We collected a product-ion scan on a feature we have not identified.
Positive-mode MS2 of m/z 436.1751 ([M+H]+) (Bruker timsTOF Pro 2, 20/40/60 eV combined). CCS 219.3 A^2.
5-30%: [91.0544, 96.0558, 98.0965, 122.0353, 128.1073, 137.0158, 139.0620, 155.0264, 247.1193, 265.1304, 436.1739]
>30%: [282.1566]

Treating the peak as [M+H]+ leaves a neutral of 436.1751 - 1.0073 = 435.1678 Da.
10 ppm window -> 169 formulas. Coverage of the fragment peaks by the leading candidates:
C15H23F2N7O6 +0.1 ppm, 100%
C17H29N3O8S +0.7 ppm, 100%
C20H26ClN5O4 +1.1 ppm, 100%
C21H22ClN9 -1.9 ppm, 100%
Coverage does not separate C20H26ClN5O4 from C21H22ClN9; the formula is C20H26ClN5O4 (+1.1 ppm, RDBE 10).
Peak-by-peak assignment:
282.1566 C12H20N5O3+, loss of C8H7ClO
265.1304 C12H17N4O3+, loss of C8H10ClNO
155.0264 C8H8ClO+, loss of C12H19N5O3
139.0620 C5H7N4O+, loss of C15H20ClNO3
137.0158 C8H6Cl+, loss of C12H21N5O4
122.0353 C5H4N3O+, loss of C15H23ClN2O3
98.0965 C6H12N+, loss of C14H15ClN4O4
Substructures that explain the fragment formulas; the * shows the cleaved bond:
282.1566 *NC(=O)Nc1cnn(CC(=O)N2CC(C)OC(C)C2)c1
265.1304 *C(=O)Nc1cnn(CC(=O)N2CC(C)OC(C)C2)c1
155.0264 *C(CO)c1ccc(Cl)cc1
139.0620 *Cn1cc(NC(=O)N*)cn1
Note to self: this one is CC1CN(C(=O)Cn2cc(NC(=O)NC(CO)c3ccc(Cl)cc3)cn2)CC(C)O1, C20H26ClN5O4.
